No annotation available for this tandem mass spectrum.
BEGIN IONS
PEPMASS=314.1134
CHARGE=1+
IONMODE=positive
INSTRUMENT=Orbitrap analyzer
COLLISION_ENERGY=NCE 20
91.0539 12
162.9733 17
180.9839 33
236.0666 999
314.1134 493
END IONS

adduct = [M+H]+
neutral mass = 313.1063
precursor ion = C16H16N3O4+
fragments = 236.0666 C10H10N3O4+
neutral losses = C6H6 (benzene) to 236.0666
formula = C16H15N3O4
rdbe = 11
groups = benzene ring; pyridine; pyrimidine
smiles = Cn1c(=O)c2c(=O)c(Cc3ccccc3)c(O)[nH]c2n(C)c1=O
